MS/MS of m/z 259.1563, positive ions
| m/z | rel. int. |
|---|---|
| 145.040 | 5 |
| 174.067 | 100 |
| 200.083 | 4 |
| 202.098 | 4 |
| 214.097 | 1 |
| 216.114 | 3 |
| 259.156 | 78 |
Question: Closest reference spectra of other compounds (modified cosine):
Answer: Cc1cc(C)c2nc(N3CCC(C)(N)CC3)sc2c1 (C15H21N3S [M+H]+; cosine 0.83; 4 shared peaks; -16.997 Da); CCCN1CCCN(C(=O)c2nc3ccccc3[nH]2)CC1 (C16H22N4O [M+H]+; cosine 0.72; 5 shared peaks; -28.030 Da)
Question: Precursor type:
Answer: [M+H]+
Question: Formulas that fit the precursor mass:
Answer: C13H23ClN2O (-3.4 ppm), C14H18N4O (+3.7 ppm), C8H20F2N4O3 (-5.1 ppm), C13H22O5 (+8.9 ppm); 11 CHNOPSFCl formulas within 10 ppm
Question: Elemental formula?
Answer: C14H18N4O
Question: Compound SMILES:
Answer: CN(C)CC1CN(C(=O)c2cnc3cc[nH]c3c2)C1
Question: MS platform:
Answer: Bruker timsTOF Pro 2
Question: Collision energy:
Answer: 20 eV
Question: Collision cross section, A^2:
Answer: 167.7
